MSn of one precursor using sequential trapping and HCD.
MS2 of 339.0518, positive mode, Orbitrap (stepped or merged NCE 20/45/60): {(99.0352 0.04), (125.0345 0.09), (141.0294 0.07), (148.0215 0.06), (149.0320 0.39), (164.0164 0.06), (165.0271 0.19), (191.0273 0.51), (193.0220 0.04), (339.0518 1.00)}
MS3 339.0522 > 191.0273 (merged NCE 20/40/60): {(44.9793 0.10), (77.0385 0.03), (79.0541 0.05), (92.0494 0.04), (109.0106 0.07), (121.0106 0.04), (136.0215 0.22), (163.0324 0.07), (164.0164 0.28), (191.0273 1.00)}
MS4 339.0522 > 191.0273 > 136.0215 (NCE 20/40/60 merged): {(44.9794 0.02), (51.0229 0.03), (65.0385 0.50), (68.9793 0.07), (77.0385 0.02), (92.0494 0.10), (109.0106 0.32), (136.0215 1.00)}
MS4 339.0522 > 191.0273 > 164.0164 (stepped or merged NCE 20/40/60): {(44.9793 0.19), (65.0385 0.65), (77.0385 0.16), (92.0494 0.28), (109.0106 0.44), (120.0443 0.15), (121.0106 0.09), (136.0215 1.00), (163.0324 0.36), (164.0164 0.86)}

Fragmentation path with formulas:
C14H10F3N4OS+ -(C5H3F3N2)-> C9H7N2OS+ -(C2HNO)-> C7H6NS+
C14H10F3N4OS+ -(C5H3F3N2)-> C9H7N2OS+ -(CHN)-> C8H6NOS+
Fragmented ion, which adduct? [M+H]+
Based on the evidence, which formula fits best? C14H9F3N4OS
Identify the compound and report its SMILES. c12nc(NC(=O)c3nccc(C(F)(F)F)n3)sc1cccc2C
